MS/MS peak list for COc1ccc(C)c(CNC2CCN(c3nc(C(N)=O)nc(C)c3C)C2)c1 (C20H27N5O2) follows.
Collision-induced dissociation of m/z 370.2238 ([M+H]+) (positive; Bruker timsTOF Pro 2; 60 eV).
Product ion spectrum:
(135.0814, 100%) <C9H11O+> / (91.0547, 16%) <C7H7+> / (105.0704, 12%) <C8H9+> / (103.0548, 11%) <C8H7+> / (79.0549, 9%) <C6H7+> / (77.0391, 8%) <C6H5+> / (92.0623, 6%) <C7H8+> / (120.0577, 4%) / (163.0985, 2%) <C8H11N4+> / (134.0721, 2%) <C7H8N3+>
